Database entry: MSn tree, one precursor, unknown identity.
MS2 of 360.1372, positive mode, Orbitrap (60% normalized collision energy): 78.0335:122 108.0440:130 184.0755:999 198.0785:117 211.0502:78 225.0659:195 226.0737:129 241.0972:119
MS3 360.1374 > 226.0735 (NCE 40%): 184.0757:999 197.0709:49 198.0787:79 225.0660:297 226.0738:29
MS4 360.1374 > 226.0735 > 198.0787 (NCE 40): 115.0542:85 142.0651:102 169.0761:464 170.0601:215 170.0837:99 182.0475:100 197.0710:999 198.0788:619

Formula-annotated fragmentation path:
C18H22N3O3S+ -(C5H12NOS)-> C13H10N2O2+ -(CO)-> C12H10N2O+
Question: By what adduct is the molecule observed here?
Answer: [M+H]+
Question: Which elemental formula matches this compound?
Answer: C18H21N3O3S
Question: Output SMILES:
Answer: COc1cccnc1C(=O)Nc1cccc(CN=S2(=O)CCCC2)c1
